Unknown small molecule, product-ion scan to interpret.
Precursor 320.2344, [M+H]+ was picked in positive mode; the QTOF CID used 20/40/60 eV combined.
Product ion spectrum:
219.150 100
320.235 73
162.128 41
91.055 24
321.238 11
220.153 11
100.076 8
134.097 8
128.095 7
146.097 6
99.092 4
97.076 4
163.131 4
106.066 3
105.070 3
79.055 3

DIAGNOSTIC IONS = 91.055 = benzyl/tropylium
FORMULA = C18H29N3O2
SMILES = C1CN(C(C(=O)N(CC)CC)c2ccccc2)CCN1CCO
